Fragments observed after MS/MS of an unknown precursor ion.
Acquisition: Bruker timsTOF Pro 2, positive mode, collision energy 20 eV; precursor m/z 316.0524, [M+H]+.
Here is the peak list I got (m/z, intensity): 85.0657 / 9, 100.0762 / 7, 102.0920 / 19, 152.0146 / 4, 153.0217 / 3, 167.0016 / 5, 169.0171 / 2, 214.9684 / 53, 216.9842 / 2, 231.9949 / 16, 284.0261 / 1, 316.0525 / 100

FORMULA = C12H14ClN3O3S
SMILES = C=CC(COC)NS(=O)(=O)c1c[nH]c2ncc(Cl)cc12
